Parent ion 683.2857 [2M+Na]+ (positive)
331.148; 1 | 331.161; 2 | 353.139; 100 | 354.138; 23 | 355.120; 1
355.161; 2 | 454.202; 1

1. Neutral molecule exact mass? 330.1481
2. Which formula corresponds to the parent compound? C20H18N4O
3. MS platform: Bruker timsTOF Pro 2
4. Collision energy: 20 eV
5. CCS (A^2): 265.4
